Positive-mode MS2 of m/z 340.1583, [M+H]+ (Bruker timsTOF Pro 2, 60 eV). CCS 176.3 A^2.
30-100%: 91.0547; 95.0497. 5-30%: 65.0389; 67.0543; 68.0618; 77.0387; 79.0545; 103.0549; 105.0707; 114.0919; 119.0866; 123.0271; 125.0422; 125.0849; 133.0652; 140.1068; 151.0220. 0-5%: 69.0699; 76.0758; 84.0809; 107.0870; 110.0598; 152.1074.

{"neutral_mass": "339.1504", "precursor_ion": "C17H26NO4S+", "fragments": "105.0707 C8H9+, 95.0497 C6H7O+, 91.0547 C7H7+", "diagnostic_ions": "77.0387 = phenyl", "formula": "C17H25NO4S", "rdbe": "6", "groups": "amide, sulfone, alcohol, benzene ring", "smiles": "Cc1ccc(C)c(S(=O)(=O)C2(C(=O)NC(C)CO)CCCC2)c1"}
